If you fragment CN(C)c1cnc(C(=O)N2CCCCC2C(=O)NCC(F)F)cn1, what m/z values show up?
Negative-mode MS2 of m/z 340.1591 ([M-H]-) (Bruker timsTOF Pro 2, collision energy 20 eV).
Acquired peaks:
                  MZ    RelativeIntensity
            197.0735                 0.24
            217.0797                 0.91
            233.1413                 0.06
            300.1462                 0.14
            340.1601                 1.00
